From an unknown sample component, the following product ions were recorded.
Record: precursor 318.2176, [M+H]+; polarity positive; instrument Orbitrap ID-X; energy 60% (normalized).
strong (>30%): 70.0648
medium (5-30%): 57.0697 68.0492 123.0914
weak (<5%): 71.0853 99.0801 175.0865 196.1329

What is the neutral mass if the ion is [M+H]+? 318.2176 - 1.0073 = 317.2103 Da.
Mass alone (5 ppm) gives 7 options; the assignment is C18H27N3O2, error 0.0 ppm, RDBE 7.
Interpreting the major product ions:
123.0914 C7H11N2+, loss of C11H17NO2
70.0648 C4H8N+, loss of C14H20N2O2; pyrrolinium (proline/pyrrolidine immonium)
68.0492 C4H6N+, loss of C14H22N2O2
57.0697 C4H9+, loss of C14H19N3O2; butyl cation
The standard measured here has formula C18H27N3O2 and structure CCc1cccnc1NC(=O)C1CCCN1C(=O)CC(C)(C)C.
